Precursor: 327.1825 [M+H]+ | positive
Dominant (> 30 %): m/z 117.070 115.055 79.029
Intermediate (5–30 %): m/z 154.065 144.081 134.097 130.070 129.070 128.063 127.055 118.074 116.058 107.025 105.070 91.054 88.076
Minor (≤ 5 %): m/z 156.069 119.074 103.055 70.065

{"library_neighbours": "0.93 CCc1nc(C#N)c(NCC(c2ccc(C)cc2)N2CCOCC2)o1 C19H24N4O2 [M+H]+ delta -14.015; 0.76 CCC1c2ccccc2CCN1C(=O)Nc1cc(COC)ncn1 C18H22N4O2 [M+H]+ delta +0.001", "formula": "C18H22N4O2", "smiles": "Cc1ccc(C(CNc2oc(C)nc2C#N)N2CCOCC2)cc1", "instrument": "Bruker timsTOF Pro 2", "collision_energy": "60 eV", "ccs": "179.3"}
